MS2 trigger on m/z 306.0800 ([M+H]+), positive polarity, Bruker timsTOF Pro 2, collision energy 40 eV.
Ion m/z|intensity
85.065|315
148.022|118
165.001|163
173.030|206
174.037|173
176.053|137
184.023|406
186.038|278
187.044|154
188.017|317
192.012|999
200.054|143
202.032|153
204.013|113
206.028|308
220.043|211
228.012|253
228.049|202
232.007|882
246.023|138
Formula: C15H15NO4S
Precursor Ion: C15H16NO4S+
Fragments: 232.007 C11H6NO3S+; 192.012 C9H6NO2S+; 184.023 C11H6NS+
Smiles: c1(C(=O)O)cc2cc(NC(=O)C3(OC)CCC3)ccc2s1
Name: 5-(1-methoxycyclobutaneamido)-1-benzothiophene-2-carboxylic acid
